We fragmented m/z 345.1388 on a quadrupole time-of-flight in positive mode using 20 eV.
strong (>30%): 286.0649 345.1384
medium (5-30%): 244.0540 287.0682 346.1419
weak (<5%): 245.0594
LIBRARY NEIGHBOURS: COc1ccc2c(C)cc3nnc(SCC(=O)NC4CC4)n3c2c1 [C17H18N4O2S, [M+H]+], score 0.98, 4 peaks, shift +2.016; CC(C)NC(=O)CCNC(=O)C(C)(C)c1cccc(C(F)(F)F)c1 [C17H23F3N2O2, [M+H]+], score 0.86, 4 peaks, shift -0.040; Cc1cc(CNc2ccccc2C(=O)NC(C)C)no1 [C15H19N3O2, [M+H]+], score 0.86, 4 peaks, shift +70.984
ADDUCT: [M+H]+
CANDIDATE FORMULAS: C17H20N4O2S (+2.4 ppm), C15H25N2O3PS (-2.4 ppm), C13H20N4O7 (-4.9 ppm), C12H18F2N8S (-8.1 ppm), C15H30Cl2O2S (-8.2 ppm); 72 CHNOPSFCl formulas within 10 ppm
FORMULA: C17H20N4O2S
FRAGMENTS: 286.0649 C14H12N3O2S+; 244.0540 C12H10N3OS+
SMILES: C(=O)(CSc1nnc2cc(C)c3ccc(OC)cc3n12)NC(C)C
